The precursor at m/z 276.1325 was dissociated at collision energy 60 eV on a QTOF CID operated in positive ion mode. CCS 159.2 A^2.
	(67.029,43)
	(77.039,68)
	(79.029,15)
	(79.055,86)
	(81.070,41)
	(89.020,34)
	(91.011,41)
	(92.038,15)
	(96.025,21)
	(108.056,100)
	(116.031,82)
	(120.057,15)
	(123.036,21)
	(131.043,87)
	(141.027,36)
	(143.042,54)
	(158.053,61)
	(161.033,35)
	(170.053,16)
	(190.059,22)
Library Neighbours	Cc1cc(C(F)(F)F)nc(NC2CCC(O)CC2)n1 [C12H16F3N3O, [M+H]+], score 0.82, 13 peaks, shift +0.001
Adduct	[M+H]+
Formula	C12H16F3N3O
Precursor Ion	C12H17F3N3O+
Smiles	Cc1cc(C(F)(F)F)nc(NCC2(CO)CCC2)n1
